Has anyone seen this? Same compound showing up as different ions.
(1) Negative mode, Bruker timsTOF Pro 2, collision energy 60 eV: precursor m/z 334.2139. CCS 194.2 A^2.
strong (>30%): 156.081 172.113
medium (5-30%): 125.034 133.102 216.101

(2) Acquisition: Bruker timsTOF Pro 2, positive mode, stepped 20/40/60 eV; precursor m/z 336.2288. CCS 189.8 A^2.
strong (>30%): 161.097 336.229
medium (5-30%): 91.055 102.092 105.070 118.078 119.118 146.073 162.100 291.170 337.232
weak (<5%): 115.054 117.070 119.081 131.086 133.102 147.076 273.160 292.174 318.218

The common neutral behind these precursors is 335.2212 from 334.2139 as [M-H]-, 335.2215 from 336.2288 as [M+H]+.
Which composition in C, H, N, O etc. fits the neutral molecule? C18H29N3O3. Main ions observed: from the [M+H]+ precursor, 291.170 C16H23N2O3+, 161.097 C11H13O+, 119.118 C5H15N2O+, 118.078 C9H10+, 102.092 C5H12NO+. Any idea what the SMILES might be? CN(C)CC(CO)NC(=O)CNC(=O)c1ccc(C(C)(C)C)cc1.
